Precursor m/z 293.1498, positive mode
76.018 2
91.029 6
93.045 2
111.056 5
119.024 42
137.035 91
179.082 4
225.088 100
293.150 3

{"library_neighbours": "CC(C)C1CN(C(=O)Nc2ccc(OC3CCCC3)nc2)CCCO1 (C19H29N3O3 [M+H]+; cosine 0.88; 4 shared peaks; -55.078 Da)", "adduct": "[M+H]+", "neutral_mass": "292.1423", "candidate_formulas": "C15H20N2O4 (+0.7 ppm), C13H22F2N2OS (+1.5 ppm), C10H21ClN6O2 (+3.7 ppm), C15H23ClF2O (+6.8 ppm); 23 CHNOPSFCl formulas within 10 ppm", "formula": "C15H20N2O4", "rdbe": "7", "smiles": "O=C(Nc1ccc(OC2CCCC2)nc1)C1(O)CCOC1", "name": "N-[6-(cyclopentyloxy)pyridin-3-yl]-3-hydroxyoxolane-3-carboxamide", "instrument": "Bruker timsTOF Pro 2", "collision_energy": "stepped 20/40/60 eV", "ccs": "175.6"}
